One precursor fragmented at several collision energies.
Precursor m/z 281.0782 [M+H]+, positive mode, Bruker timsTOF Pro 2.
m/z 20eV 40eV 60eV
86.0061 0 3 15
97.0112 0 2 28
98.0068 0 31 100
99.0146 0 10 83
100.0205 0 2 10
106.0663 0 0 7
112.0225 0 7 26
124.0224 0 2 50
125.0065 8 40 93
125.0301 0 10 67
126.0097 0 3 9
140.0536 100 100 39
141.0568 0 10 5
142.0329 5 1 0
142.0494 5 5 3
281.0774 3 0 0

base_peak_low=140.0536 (C7H10NS+); base_peak_high=98.0068 (C4H4NS+)
FORMULA: C13H16N2OS2
SMILES: n1ccsc1C(C)(CC)NC(=O)c1ccc(C)s1
